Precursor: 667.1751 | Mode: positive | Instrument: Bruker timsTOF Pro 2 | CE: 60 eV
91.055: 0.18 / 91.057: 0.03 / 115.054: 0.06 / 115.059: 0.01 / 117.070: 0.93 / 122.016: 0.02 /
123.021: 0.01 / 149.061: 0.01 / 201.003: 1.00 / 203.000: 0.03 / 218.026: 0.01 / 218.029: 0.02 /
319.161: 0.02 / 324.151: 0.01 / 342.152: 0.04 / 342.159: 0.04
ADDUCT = [2M+H]+
FORMULA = C17H16FNO3S
RDBE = 10
SMILES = c1(F)ccc(S(C)(=O)=O)cc1C(=O)NCC1Cc2ccccc21
NAME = N-({bicyclo[4.2.0]octa-1,3,5-trien-7-yl}methyl)-2-fluoro-5-methanesulfonylbenzamide
